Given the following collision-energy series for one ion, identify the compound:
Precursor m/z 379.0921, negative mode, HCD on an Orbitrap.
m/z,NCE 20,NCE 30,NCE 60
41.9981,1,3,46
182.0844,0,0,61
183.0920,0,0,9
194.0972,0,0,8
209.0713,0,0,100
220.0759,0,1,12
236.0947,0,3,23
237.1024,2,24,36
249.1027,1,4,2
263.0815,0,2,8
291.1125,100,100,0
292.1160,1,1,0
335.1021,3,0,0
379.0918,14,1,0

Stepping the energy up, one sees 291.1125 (C18H15N2O2-) lose its lead to 209.0713 (C13H9N2O-).
1. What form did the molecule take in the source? [M-H]-
2. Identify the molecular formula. C20H16N2O6
3. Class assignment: Benzene and substituted derivatives / Biphenyls and derivatives
4. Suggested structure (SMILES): O=C(O)C=CC(=O)Nc1ccc(-c2ccc(NC(=O)C=CC(=O)O)cc2)cc1
